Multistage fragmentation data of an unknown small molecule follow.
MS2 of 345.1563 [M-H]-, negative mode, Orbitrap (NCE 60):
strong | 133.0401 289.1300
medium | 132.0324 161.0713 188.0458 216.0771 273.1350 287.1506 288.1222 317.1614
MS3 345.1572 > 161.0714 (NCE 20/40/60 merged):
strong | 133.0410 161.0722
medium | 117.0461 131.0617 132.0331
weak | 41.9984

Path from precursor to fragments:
C17H21N4O4- -(C8H12N2O3)-> C9H9N2O-
Question: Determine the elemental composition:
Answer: C17H22N4O4
Question: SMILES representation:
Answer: CCn1c(=O)c(=O)[nH]c2cc(C(=O)NCC3CN(C)CCO3)ccc21
